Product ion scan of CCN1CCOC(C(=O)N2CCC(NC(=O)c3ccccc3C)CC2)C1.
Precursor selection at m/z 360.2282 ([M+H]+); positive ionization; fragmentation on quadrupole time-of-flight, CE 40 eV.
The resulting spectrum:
```text
'84.081','23.2'
'86.097','6.3'
'91.055','15.0'
'114.092','100.0'
'119.050','90.0'
'219.150','2.5'
'360.228','10.2'
```
CCS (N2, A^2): 189.9
